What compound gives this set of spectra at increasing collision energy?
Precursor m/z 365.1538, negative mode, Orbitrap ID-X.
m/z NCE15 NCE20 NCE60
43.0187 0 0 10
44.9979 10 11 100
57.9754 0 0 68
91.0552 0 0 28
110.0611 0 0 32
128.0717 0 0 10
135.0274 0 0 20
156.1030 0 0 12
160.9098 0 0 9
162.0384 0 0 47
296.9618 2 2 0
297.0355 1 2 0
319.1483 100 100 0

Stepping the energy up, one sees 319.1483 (C17H23N2O2S-) lose its lead to 44.9979 (CHO2-).
ADDUCT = [M+HCOO]-
FORMULA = C17H24N2O2S
SMILES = CCOC(=O)C1CCN(C(=S)NCCc2ccccc2)CC1
NAME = ethyl 1-[(2-phenylethyl)carbamothioyl]piperidine-4-carboxylate
